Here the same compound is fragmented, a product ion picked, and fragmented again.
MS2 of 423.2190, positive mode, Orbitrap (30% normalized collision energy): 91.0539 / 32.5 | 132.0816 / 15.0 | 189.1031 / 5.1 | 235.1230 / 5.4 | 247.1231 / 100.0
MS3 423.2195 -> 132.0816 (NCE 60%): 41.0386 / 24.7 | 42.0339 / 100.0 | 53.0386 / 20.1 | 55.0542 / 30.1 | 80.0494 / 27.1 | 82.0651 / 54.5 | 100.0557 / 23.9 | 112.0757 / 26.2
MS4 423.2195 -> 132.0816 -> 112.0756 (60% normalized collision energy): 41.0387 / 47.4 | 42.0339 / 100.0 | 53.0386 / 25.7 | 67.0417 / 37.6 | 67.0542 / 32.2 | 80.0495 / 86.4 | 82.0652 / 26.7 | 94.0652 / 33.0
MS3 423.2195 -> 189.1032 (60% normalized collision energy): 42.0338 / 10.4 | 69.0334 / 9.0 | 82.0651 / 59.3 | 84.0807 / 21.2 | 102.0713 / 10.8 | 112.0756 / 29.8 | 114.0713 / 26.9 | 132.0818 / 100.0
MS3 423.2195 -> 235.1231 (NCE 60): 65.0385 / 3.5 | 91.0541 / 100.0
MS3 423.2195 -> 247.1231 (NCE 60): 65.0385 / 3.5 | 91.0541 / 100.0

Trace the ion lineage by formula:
C24H28FN4O2+ -(C18H17N3O)-> C6H11FNO+ -(FH)-> C6H10NO+
C24H28FN4O2+ -(C16H14N2)-> C8H14FN2O2+
C24H28FN4O2+ -(C8H13FN2O2)-> C16H15N2+
C24H28FN4O2+ -(C7H13FN2O2)-> C17H15N2+
adduct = [M+H]+
formula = C24H27FN4O2
smiles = O=C(CN1CCC(F)(CO)C1)NCc1cn(Cc2ccccc2)nc1-c1ccccc1
